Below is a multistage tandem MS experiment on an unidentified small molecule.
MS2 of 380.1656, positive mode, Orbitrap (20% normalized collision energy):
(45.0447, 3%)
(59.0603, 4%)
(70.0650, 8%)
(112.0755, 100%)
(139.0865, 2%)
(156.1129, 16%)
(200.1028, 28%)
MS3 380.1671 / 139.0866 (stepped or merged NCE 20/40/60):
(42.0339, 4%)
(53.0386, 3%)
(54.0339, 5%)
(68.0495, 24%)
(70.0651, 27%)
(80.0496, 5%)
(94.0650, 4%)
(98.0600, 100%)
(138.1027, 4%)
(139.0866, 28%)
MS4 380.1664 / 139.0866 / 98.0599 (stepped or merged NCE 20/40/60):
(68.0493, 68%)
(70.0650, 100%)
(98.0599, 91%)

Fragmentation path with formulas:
C14H26N3O9+, minus C7H15NO8 gives C7H11N2O+, minus C2H3N gives C5H8NO+
adduct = [M+H]+
formula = C14H25N3O9
class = Organooxygen compounds / Carbohydrates and carbohydrate conjugates
smiles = C1(O)C(O)C(O)C(OC2OC(C)C(N=C(N)C(=O)O)CC2N)C(O)C1O
name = Kasuminl
